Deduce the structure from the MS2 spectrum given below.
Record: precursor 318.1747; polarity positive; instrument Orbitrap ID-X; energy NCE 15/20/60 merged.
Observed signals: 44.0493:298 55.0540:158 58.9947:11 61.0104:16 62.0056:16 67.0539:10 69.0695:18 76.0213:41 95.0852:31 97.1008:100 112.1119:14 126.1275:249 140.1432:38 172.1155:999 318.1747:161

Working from [M+H]+: M = 318.1747 - 1.0073 = 317.1674 Da.
Exam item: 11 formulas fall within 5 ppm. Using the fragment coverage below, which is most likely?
C16H23N5S 0.0 ppm, 100%
C13H24FN5OS -3.6 ppm, 100%
C15H27NO4S +4.2 ppm, 100%
Result: C16H23N5S (0.0 ppm, RDBE 8). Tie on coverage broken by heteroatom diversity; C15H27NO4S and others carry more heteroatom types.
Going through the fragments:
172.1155 C9H18NS+, loss of C7H6N4
126.1275 C8H16N+, loss of C8H8N4S
97.1008 C7H13+, loss of C9H11N5S
55.0540 C4H7+, loss of C12H17N5S
44.0493 C2H6N+, loss of C14H18N4S
Bond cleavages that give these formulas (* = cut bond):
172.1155 *SCCNCC1CCCCC1
126.1275 *CNCC1CCCCC1
97.1008 *CC1CCCCC1
Everything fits n1(-c2ccccc2)nnnc1SCCNCC1CCCCC1, a C16H23N5S molecule.
